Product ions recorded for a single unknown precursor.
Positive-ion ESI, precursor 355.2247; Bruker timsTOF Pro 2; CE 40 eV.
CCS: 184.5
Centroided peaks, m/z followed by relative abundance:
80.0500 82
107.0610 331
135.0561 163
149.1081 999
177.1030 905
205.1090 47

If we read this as [M+H]+, the neutral should be 355.2247 - 1.0073 = 354.2174 Da.
Mass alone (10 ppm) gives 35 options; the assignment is C19H26N6O, error +1.7 ppm, RDBE 10.
Subformula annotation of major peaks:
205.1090 C10H13N4O+, loss of C9H14N2
177.1030 C10H13N2O+, loss of C9H14N4
149.1081 C9H13N2+, loss of C10H14N4O
135.0561 C7H7N2O+, loss of C12H20N4
107.0610 C6H7N2+, loss of C13H20N4O
80.0500 C5H6N+, loss of C14H21N5O
These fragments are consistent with 4-[1-(5-cyclopropyl-1-propyl-1H-pyrazole-4-carbonyl)piperidin-3-yl]pyrimidin-2-amine, C19H26N6O (CCCn1ncc(C(=O)N2CCCC(c3ccnc(N)n3)C2)c1C1CC1).
Caveat: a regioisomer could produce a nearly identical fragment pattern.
